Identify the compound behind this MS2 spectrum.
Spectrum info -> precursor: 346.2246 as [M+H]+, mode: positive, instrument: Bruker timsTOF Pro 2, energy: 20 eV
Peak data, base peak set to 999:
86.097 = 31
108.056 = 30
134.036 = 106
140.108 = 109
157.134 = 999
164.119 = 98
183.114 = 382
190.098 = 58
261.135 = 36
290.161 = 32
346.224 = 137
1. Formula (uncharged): C18H27N5O2
2. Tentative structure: CC(C)(C)n1cc(C#N)cc1NC(=O)NCCC(=O)N1CCCCC1
